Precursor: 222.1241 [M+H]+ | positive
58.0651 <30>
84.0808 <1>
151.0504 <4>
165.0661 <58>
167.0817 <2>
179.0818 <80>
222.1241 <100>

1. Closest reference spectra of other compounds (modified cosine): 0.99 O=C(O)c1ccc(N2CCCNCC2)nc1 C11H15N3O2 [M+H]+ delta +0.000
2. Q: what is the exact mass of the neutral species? 221.1164
3. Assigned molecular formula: C11H15N3O2
4. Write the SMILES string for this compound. OC(=O)c1ccnc(N2CCCNCC2)c1
5. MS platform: Orbitrap ID-X
6. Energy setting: NCE 20
